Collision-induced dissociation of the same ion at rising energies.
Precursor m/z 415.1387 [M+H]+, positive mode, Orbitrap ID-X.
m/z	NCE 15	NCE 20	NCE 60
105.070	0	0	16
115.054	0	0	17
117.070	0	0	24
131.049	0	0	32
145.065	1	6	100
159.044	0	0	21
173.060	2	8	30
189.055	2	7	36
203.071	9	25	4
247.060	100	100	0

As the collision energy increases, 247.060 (C13H11O5+) gives way to 145.065 (C10H9O+) as the dominant ion.
- What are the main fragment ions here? 247.060 C13H11O5+; 203.071 C12H11O3+; 189.055 C11H9O3+; 173.060 C11H9O2+; 159.044 C10H7O2+; 145.065 C10H9O+; 131.049 C9H7O+; 115.054 C9H7+
- Candidate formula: C22H22O8
- Biosynthetic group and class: Shikimates and Phenylpropanoids > Lignans
- Tentative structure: COc1cc(C2c3cc4c(c(O)c3CC3COC(=O)C32)OCO4)cc(OC)c1OC
- Identity: beta-Peltatin
- Natural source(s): Podophyllum peltatum, Sinopodophyllum hexandrum, Linum flavum and 29 more
